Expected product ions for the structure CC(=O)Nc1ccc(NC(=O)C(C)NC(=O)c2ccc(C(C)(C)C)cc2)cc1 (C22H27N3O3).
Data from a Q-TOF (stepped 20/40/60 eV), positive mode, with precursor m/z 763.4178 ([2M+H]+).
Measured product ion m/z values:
BIG PEAKS (over 30%): [161.0967 [C11H13O+]	232.1336 [C14H18NO2+]	382.2126 [C22H28N3O3+]]
MID-SIZE PEAKS (5 to 30%): [151.0869 [C8H11N2O+]	204.1389 [C13H18NO+]]
